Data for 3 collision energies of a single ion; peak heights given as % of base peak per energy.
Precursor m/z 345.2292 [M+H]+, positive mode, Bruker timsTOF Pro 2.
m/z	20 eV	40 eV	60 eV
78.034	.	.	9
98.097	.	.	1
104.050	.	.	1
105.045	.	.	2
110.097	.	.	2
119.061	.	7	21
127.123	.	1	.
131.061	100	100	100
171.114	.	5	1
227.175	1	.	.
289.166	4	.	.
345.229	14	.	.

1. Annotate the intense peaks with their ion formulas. 131.061 C8H7N2+, 119.061 C7H7N2+
2. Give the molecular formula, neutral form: C19H28N4O2
3. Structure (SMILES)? C1CCC(CNC(=O)OC(C)(C)C)CN1Cc1cnc2ccccn12
4. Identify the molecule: tert-butyl N-{[1-({imidazo[1,2-a]pyridin-3-yl}methyl)piperidin-3-yl]methyl}carbamate
